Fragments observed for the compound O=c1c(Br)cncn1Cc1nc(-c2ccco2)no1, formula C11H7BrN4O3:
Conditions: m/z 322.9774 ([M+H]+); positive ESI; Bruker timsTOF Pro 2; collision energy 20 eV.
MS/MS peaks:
MZ 214.9455 INT 100
MZ 186.9510 INT 70 (C5H4BrN2O+)
MZ 121.0404 INT 13 (C6H5N2O+)
MZ 322.9796 INT 12 (C11H8BrN4O3+)
MZ 265.9564 INT 4
MZ 131.9458 INT 3
MZ 107.0254 INT 3 (C5H3N2O+)
MZ 109.0394 INT 3 (C5H5N2O+)
MZ 147.9400 INT 2
MZ 156.9394 INT 2 (C4H2BrN2+)
